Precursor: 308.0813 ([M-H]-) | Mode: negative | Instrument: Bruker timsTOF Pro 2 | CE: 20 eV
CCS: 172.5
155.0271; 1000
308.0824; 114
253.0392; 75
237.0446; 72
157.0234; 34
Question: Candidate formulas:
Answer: C11H19NO7S (+1.1 ppm), C14H16ClN3O3 (+1.8 ppm), C11H20Cl2F3NO (+3.8 ppm), C12H12FN5O4 (+4.0 ppm); 50 CHNOPSFCl formulas within 10 ppm
Question: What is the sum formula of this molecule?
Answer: C14H16ClN3O3
Question: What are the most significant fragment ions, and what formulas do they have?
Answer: 155.0271 C8H8ClO-
Question: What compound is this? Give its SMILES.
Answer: CCc1nonc1NC(=O)COc1cc(C)c(Cl)c(C)c1
